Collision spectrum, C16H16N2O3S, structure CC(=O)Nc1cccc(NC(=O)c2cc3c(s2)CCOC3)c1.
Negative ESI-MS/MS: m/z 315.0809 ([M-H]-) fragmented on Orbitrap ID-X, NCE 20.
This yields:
**strong** 315.080 [C16H15N2O3S-], 175.051 [C9H7N2O2-]
**medium** 139.022 [C7H7OS-], 285.070 [C15H13N2O2S-]
